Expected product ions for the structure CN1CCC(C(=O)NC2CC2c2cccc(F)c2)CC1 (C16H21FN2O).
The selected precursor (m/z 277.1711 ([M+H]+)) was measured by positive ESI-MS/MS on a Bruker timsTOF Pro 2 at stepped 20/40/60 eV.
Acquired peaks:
>30%: [126.092, 277.172]
5-30%: [70.065, 93.057, 98.097, 108.081, 115.055, 135.061]
<5%: [96.081, 98.060, 109.045, 133.045]
CCS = 171.5
